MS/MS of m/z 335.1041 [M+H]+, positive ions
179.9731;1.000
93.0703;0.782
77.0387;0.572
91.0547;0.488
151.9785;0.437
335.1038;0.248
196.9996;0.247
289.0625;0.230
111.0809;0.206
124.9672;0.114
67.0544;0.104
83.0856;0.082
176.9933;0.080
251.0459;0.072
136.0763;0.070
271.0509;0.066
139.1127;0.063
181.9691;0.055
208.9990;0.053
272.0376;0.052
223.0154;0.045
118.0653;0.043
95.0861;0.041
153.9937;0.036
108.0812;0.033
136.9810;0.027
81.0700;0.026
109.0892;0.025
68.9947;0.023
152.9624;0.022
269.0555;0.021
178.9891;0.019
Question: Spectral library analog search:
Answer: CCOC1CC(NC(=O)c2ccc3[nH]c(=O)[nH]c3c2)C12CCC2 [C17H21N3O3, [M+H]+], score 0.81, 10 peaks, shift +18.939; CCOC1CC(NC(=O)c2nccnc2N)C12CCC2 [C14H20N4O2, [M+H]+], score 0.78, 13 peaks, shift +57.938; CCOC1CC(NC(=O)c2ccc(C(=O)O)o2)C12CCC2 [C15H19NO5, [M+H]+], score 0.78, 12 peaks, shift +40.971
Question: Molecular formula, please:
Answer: C14H17F3N2O2S
Question: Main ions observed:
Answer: 179.9731 C5HF3NOS+; 93.0703 C7H9+; 77.0387 C6H5+
Question: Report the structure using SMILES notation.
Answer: CCOC1CC(NC(=O)c2ncsc2C(F)(F)F)C12CCC2
Question: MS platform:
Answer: Bruker timsTOF Pro 2
Question: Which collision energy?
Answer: stepped 20/40/60 eV
Question: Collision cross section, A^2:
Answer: 168.2
